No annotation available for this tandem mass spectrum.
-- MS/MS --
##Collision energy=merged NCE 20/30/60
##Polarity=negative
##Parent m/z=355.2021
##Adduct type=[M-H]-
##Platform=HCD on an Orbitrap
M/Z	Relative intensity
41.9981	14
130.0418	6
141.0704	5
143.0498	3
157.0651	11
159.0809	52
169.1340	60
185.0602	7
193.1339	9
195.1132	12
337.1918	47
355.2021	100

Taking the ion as [M-H]-, the neutral mass is 355.2021 + 1.0073 = 356.2094 Da.
5 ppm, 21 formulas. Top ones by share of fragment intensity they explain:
C15H29N6O2P +1.2 ppm, 76%
C21H28N2O3 -1.7 ppm, 100%
C14H25FN8O2 +2.6 ppm, 76%
C14H28N8OS -3.7 ppm, 91%
C18H29FN2O4 -4.9 ppm, 89%
Most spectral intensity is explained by C21H28N2O3; it sits at -1.7 ppm with RDBE 9.
The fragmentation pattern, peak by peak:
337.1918 C21H25N2O2-, loss of water (H2O)
195.1132 C10H15N2O2-, loss of C11H12O
193.1339 C11H17N2O-, loss of C10H10O2
185.0602 C12H9O2-, loss of C9H18N2O
169.1340 C9H17N2O-, loss of C12H10O2
159.0809 C11H11O-, loss of C10H16N2O2
157.0651 C11H9O-, loss of C10H18N2O2
130.0418 C9H6O-, loss of C12H21N2O2
41.9981 CNO-, loss of C20H27NO2; cyanate
Fragment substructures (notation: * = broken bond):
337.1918 *CCC1(c2ccccc2*)CC1C(=O)NC1(C(N)=O)CCC(C)(C)CC1
195.1132 *C(=O)NC1(C(N)=O)CCC(C)(C)CC1
185.0602 *C(=O)C1CC12CCOc1ccccc12
169.1340 *NC1(C(N)=O)CCC(C)(C)CC1
Compound: CC1(C)CCC(NC(=O)C2CC23CCOc2ccccc23)(C(N)=O)CC1; Formula: C21H28N2O3
